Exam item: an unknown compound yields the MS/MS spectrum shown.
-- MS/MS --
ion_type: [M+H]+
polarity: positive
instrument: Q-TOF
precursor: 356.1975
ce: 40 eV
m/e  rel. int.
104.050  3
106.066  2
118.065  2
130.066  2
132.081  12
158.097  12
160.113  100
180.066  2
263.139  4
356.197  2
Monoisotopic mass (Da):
355.1896
What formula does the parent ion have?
C20H26N3O3+
Annotate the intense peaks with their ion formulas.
263.139 C14H19N2O3+, 160.113 C11H14N+, 158.097 C11H12N+, 132.081 C9H10N+, 104.050 C7H6N+
What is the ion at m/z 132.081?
C9H10N+
m/z 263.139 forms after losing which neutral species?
C6H7N
Which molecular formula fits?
C20H25N3O3
Unsaturation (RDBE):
10
Which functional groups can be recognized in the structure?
amide; aniline nitrogen; benzene ring; piperidine
Report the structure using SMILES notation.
O=C(NC1CCCN(c2ccccc2)C1)c1coc(C2CCOCC2)n1
